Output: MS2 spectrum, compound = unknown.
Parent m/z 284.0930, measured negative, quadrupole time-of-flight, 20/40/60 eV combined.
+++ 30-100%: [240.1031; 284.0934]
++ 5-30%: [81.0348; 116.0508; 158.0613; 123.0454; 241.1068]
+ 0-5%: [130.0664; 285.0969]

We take [M-H]-, so the intact neutral weighs 284.0930 + 1.0073 = 285.1003 Da.
With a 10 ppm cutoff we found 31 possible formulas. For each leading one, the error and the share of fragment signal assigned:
C16H15NO4 +0.6 ppm, 95%
C9H15N7O2S -1.8 ppm, 95%
C13H16FNO5 -3.4 ppm, 95%
C11H16ClN5O2 +3.6 ppm, 95%
Result: C16H15NO4 (+0.6 ppm, RDBE 10). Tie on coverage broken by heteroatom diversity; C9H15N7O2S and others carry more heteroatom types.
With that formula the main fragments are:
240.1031 C15H14NO2-, loss of carbon dioxide (CO2)
158.0613 C10H8NO-, loss of C6H6O3
130.0664 C9H8N-, loss of C7H6O4
123.0454 C7H7O2-, loss of C9H7NO2
116.0508 C8H6N-, loss of C8H8O4
81.0348 C5H5O-, loss of C11H9NO3
Give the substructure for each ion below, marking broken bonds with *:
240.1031 *CC1CN(C(=O)c2ccc(C)o2)c2ccccc21
130.0664 *CC1CN(*)c2ccccc21
116.0508 *C1CN(*)c2ccccc21
81.0348 *c1ccc(C)o1
Our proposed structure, Cc1ccc(C(=O)N2CC(CC(=O)O)c3ccccc32)o1, matches the formula C16H15NO4.
